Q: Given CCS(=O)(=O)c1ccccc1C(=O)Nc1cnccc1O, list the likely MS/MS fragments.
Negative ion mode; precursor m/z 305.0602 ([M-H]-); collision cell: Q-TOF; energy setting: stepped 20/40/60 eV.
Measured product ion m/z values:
large, >30%: 109.040 [C5H5N2O-] 195.012 [C9H7O3S-]. medium, 5-30%: 108.033 [C5H4N2O-] 135.020 [C6H3N2O2-] 305.061 [C14H13N2O4S-]. small, <5%: 93.001 [C2H5O2S-] 103.055 208.064 213.068 [C12H9N2O2-].
